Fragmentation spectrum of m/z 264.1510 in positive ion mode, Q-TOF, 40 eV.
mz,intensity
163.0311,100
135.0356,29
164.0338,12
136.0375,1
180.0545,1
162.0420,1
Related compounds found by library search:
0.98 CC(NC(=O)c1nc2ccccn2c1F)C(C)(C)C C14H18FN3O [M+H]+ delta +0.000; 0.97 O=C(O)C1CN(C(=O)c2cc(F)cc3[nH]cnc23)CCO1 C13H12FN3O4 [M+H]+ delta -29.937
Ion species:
[M+H]+
Possible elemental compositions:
C14H18FN3O (+1.3 ppm), C16H22ClN (-1.3 ppm), C12H23FNO2P (-5.0 ppm), C13H23ClFNO (-5.7 ppm); 10 CHNOPSFCl formulas within 10 ppm
What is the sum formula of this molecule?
C14H18FN3O
Identify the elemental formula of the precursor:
C14H19FN3O+
Assign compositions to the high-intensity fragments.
163.0311 C8H4FN2O+, 135.0356 C7H4FN2+
Structure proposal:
CCC(C)(CC)NC(=O)c1nc2ccccn2c1F
Name:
3-fluoro-N-(3-methylpentan-3-yl)imidazo[1,2-a]pyridine-2-carboxamide
